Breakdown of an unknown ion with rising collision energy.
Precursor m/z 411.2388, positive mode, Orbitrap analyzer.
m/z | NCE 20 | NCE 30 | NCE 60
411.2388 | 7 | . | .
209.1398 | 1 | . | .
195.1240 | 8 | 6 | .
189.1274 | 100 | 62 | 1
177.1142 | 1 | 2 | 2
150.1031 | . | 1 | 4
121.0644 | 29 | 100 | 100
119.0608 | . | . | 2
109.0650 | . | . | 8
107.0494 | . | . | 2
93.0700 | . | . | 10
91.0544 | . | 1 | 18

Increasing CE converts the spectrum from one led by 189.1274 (C13H17O+) to one led by 121.0644 (C8H9O+).
{"adduct": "[M+H]+", "fragments": "189.1274 C13H17O+; 121.0644 C8H9O+; 91.0544 C7H7+", "formula": "C23H30N4O3", "smiles": "COc1ccccc1C1(C(=O)NC2CCCN(c3ccn(C)n3)C2=O)CCCCC1"}
